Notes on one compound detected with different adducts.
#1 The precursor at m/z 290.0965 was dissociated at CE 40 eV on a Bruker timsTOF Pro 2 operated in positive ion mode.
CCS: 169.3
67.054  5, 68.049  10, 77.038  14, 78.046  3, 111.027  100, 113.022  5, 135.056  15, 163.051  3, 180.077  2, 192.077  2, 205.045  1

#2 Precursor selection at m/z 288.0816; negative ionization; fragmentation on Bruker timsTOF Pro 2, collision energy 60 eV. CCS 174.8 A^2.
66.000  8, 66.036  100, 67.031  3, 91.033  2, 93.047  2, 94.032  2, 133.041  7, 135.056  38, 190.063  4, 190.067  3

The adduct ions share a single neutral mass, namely 289.0892 from 290.0965 as [M+H]+; 289.0889 from 288.0816 as [M-H]-.
- Proposed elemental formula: C14H15N3O2S
- Annotate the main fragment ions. from the [M-H]- precursor, 190.063 C9H8N3O2-, 135.056 C7H7N2O-, 133.041 C7H5N2O-, 67.031 C3H3N2-
- Connectivity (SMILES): O=C(NCCc1ccsc1)c1cc(=O)[nH]c(C2CC2)n1
- Which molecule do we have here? 2-cyclopropyl-6-oxo-N-[2-(thiophen-3-yl)ethyl]-1,6-dihydropyrimidine-4-carboxamide
